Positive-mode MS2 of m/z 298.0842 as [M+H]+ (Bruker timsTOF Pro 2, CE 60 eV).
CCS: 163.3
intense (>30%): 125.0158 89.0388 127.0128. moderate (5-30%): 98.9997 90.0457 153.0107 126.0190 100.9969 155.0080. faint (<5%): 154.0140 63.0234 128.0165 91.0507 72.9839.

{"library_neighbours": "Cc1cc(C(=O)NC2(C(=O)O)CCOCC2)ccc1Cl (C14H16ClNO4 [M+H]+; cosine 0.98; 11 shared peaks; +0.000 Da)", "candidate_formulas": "C14H16ClNO4 (+0.5 ppm), C9H13F2N3O6 (-1.1 ppm), C12H12F5NO2 (-6.4 ppm), C13H11N7S (-9.2 ppm); 42 CHNOPSFCl formulas within 10 ppm", "formula": "C14H16ClNO4", "diagnostic_ions": "125.0158 = chlorobenzyl", "groups": "carboxylic acid; amide; methoxy; benzene ring; pyrrolidine; aryl chloride", "smiles": "COC1(C(=O)O)CCN(C(=O)c2cccc(C)c2Cl)C1"}
